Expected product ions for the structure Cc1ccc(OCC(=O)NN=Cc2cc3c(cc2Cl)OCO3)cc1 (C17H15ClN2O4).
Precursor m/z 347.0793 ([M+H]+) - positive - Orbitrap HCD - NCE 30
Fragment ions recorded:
+++ (> 30 %): 121.064, 182.000, 211.027, 239.022
++ (5–30 %): 163.050, 169.005, 175.050, 199.027, 205.061, 209.000, 240.029, 347.079
